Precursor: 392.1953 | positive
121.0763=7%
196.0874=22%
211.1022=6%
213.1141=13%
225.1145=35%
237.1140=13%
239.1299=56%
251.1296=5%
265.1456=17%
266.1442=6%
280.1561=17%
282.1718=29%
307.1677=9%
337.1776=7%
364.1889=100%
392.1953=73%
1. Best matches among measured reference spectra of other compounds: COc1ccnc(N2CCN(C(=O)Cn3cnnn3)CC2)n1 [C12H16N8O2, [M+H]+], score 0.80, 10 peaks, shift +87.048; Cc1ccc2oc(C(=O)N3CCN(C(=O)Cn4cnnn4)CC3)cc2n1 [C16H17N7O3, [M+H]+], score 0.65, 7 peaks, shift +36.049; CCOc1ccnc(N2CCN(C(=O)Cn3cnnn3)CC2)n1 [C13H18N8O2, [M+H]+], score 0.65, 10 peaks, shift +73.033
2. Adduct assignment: [M+H]+
3. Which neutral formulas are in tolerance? C19H21N9O (+2.9 ppm), C12H31Cl2N7O3 (+3.8 ppm), C17H31FN3O2PS (+5.5 ppm), C15H29ClF3N3O3 (+7.8 ppm), C20H32ClF2NS (-8.1 ppm); 80 CHNOPSFCl formulas within 10 ppm
4. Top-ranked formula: C19H21N9O
5. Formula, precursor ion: C19H22N9O+
6. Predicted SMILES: C1CN(c2nc(-c3cccnc3)nc3c2CCC3)CCN1C(=O)Cn1cnnn1
7. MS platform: Bruker timsTOF Pro 2
8. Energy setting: stepped 20/40/60 eV
9. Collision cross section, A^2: 186.6
